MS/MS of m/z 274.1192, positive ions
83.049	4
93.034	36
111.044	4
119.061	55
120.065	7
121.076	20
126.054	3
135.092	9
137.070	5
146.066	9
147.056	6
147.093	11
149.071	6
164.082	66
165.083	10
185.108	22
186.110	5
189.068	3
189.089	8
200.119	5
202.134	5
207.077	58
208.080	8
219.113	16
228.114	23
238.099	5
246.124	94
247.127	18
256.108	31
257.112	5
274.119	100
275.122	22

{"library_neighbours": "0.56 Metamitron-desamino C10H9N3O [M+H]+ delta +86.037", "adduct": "[M+H]+", "neutral_mass": "273.1113", "formula": "C14H15N3O3", "smiles": "O=C(NC1CC2(C(=O)O)CC12)c1ccnc(C2CC2)n1", "instrument": "Bruker timsTOF Pro 2", "collision_energy": "20 eV", "ccs": "170.2"}
